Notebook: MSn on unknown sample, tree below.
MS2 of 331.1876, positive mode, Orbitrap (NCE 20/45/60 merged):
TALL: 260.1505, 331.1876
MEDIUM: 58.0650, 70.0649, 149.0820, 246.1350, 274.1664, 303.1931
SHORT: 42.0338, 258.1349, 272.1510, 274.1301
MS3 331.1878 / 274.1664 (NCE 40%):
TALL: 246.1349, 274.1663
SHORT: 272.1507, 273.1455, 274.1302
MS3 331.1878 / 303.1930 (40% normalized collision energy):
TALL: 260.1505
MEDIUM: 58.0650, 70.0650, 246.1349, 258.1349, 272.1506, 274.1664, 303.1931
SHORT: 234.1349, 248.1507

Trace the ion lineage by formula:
C16H23N6O2+, minus C2H3NO gives C14H20N5O+
C16H23N6O2+, minus CO gives C15H23N6O+
ADDUCT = [M+H]+
FORMULA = C16H22N6O2
SMILES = CN1CCN(c2cc(N3CCC4(CNC(=O)C4)C3)ncn2)CC1=O
